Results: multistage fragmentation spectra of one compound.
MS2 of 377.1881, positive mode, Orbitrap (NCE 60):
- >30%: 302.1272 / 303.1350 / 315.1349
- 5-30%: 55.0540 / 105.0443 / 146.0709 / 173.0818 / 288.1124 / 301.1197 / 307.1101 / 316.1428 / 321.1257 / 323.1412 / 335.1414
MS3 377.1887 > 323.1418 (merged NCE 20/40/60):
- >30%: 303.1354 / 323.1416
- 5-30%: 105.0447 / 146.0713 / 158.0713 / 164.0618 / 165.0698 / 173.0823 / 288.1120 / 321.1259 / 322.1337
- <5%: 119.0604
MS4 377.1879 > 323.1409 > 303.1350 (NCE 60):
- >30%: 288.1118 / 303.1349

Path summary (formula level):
C21H22FN6+ -(C4H6)-> C17H16FN6+ -(FH)-> C17H15N6+
1. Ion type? [M+H]+
2. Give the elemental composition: C21H21FN6
3. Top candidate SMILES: Cc1c(F)c(Nc2ccc(-c3cn(C)cn3)cn2)cc2c1ncn2CC1CC1
